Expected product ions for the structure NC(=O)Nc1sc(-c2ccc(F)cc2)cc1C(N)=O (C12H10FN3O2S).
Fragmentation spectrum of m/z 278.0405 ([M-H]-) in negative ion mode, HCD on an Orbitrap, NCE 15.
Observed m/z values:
mz;height
192.0287;346
201.0467;382
235.0341;1000
278.0398;56
